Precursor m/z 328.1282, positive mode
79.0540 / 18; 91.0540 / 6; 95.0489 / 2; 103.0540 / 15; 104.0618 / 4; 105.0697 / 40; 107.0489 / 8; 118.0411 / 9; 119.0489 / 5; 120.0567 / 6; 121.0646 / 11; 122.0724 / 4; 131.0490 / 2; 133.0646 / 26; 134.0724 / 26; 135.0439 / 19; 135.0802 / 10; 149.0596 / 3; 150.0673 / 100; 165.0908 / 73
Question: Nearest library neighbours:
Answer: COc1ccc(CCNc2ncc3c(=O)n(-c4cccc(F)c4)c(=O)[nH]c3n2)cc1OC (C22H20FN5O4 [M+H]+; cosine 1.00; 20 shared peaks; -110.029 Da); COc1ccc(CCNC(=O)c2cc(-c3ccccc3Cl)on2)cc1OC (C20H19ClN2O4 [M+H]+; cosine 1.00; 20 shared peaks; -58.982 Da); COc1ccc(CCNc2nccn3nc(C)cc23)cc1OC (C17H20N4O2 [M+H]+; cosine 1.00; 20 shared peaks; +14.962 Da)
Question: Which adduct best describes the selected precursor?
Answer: [M+H]+
Question: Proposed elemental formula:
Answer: C17H17N3O4
Question: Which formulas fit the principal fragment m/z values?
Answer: 165.0908 C10H13O2+, 150.0673 C9H10O2+, 135.0439 C8H7O2+, 133.0646 C9H9O+, 105.0697 C8H9+
Question: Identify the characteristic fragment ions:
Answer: 121.0646 = methoxybenzyl, 107.0489 = hydroxybenzyl, 91.0540 = benzyl/tropylium
Question: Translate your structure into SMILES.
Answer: COc1ccc(CCn2c(=O)[nH]c3cccnc3c2=O)cc1OC
Question: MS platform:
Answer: Orbitrap ID-X
Question: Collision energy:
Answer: 60% (normalized)
